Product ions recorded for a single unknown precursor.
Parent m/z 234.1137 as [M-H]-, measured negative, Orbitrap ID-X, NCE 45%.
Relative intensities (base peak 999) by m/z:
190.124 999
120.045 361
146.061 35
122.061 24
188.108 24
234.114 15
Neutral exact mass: 235.1208. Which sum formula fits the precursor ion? C13H16NO3-. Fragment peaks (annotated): 190.124 C12H16NO-, 146.061 C9H8NO-, 120.045 C7H6NO-. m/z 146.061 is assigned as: C9H8NO-. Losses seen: CO2 (carbon dioxide) to 190.124. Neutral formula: C13H17NO3. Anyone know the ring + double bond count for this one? 6. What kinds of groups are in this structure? carboxylic acid, pyridine. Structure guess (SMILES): C1c2cc(C(=O)O)c(=O)[nH]c2CCC1C(C)C.
